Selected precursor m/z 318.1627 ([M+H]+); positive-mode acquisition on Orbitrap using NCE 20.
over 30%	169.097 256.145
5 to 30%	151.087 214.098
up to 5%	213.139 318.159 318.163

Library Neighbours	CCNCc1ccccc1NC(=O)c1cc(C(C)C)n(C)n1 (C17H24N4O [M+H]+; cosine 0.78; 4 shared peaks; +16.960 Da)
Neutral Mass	317.1562
Formula	C17H23N3OS
Fragments	256.145 C15H18N3O+; 214.098 C12H12N3O+; 151.087 C8H11N2O+
Smiles	CCSCc1cccc(NC(=O)c2cc(C(C)C)n(C)n2)c1
